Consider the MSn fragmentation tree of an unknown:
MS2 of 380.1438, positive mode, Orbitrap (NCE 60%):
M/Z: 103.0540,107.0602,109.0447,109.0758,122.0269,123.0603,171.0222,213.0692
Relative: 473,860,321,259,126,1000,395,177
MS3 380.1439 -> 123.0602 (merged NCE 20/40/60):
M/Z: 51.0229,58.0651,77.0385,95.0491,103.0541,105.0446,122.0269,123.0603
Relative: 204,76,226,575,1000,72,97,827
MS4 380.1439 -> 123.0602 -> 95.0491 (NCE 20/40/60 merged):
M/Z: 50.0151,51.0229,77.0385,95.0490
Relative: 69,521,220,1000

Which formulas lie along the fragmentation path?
C18H23FN3O3S+ -(C10H15N3O3S)-> C8H8F+
ADDUCT: [M+H]+
FORMULA: C18H22FN3O3S
SMILES: n1cc(C2CS(=O)(=O)CCCN2C(=O)CCc2ccccc2F)cn1C
